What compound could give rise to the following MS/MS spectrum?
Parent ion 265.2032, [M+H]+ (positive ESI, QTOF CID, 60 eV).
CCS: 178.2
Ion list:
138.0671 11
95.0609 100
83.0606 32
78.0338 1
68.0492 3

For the [M+H]+ case the neutral comes to 265.2032 - 1.0073 = 264.1959 Da.
Against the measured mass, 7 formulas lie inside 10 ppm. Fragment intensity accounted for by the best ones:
C11H25FN4O2 -0.9 ppm, 7%
C14H24N4O +3.5 ppm, 100%
C7H21FN10 +9.3 ppm, 24%
The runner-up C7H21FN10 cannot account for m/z 138.0671, which C14H24N4O explains as C6H8N3O+.
Preferred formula C14H24N4O -- +3.5 ppm, RDBE 5, strongest fragment support.
Fragment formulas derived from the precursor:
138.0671 C6H8N3O+, loss of C8H17N
95.0609 C5H7N2+, loss of C9H18N2O
83.0606 C4H7N2+, loss of C10H18N2O
Here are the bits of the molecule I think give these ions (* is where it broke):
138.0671 *C(=O)NCc1c[nH]nc1C
95.0609 *Cc1c[nH]nc1C
83.0606 *c1c[nH]nc1C
ID: Cc1n[nH]cc1CNC(=O)NCC1CCC(C)CC1  FORMULA: C14H24N4O
Stereoisomers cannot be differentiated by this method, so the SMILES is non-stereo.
